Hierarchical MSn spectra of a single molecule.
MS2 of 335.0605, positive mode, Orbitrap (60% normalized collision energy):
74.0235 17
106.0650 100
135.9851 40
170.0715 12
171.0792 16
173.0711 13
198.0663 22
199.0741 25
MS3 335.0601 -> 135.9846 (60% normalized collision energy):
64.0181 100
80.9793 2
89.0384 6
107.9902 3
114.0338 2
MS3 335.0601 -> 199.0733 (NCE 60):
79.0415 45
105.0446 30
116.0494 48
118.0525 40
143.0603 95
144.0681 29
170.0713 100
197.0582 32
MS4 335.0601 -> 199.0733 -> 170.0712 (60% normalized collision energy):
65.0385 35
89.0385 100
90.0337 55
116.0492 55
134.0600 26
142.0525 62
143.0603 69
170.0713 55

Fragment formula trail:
C17H11N4O2S+ -(C11H9N3O)-> C6H2NOS+
C17H11N4O2S+ -(C6H2NOS)-> C11H9N3O+ -(CHO)-> C10H8N3+
ADDUCT	[M+H]+
FORMULA	C17H10N4O2S
SMILES	N#Cc1ccsc1C(=O)Nc1ccc2nc(-c3ccco3)[nH]c2c1
